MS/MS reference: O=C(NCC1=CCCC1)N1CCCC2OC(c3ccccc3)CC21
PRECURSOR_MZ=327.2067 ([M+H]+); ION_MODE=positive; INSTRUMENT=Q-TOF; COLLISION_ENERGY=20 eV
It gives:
#m/z|Abund
100.076|100
202.123|10
204.138|3
223.145|38
230.118|4
327.207|72
